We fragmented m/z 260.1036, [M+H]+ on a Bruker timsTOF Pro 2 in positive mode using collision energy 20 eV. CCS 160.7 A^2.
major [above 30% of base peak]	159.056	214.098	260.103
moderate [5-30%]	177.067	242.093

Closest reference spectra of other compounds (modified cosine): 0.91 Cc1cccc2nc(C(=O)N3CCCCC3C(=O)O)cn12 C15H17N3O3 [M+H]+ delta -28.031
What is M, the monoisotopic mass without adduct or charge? 259.0957
Neutral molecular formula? C13H13N3O3
Formula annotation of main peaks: 242.093 C13H12N3O2+, 214.098 C12H12N3O+, 159.056 C9H7N2O+
Which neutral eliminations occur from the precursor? H2O (water) to 242.093; CH2O2 (formic acid (or H2O + CO)) to 214.098
Connectivity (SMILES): Cc1ccn2cc(C(=O)NC3(C(=O)O)CC3)nc2c1
What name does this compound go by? 1-{7-methylimidazo[1,2-a]pyridine-2-amido}cyclopropane-1-carboxylic acid
